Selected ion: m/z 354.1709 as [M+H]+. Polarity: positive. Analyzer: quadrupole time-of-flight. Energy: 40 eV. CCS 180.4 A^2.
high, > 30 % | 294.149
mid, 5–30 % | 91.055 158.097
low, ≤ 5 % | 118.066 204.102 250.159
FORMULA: C21H23NO4
SMILES: COC(C(=O)N1CCC(C(=O)O)(c2ccccc2)CC1)c1ccccc1
